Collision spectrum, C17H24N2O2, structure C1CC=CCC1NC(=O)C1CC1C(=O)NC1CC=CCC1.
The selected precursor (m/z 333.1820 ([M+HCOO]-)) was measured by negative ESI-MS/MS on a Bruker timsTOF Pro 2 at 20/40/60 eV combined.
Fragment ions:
109.041[6] / 110.025[5] / 110.060[17] / 127.051[40] / 207.113[37] / 287.177[100] / 333.181[10]
Ion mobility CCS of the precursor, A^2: 186.7
